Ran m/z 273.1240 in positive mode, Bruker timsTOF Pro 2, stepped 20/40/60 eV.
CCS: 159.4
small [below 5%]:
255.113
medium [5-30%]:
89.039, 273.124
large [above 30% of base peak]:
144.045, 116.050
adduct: [M+H]+
neutral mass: 272.1161
formula: C15H16N2O3
fragments: 144.045 C9H6NO+; 116.050 C8H6N+
smiles: c1cc2[nH]ccc2cc1C(=O)N1CCCC(C(=O)O)C1
